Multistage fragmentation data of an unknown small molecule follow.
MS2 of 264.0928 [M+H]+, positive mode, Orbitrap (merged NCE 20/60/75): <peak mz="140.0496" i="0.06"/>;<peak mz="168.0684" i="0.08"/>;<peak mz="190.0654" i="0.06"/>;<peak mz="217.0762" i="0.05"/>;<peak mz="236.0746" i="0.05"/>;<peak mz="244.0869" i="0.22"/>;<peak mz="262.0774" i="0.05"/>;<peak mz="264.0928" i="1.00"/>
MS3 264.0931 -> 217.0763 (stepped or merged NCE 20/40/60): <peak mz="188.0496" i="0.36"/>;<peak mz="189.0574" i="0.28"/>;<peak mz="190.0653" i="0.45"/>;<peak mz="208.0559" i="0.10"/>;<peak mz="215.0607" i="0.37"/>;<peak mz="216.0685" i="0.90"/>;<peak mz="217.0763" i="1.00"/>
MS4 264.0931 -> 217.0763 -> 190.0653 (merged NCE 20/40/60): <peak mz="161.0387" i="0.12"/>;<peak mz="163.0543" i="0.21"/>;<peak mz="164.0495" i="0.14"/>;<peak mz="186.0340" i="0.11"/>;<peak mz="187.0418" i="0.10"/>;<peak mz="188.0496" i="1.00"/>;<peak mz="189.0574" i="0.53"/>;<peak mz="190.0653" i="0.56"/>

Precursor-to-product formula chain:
C16H11FN3+ -(CH2FN)-> C15H9N2+ -(CHN)-> C14H8N+
formula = C16H10FN3
class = Pyridoindoles
smiles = c1cc2[nH]c3cc(-c4ccc(F)nc4)ccc3c2cn1
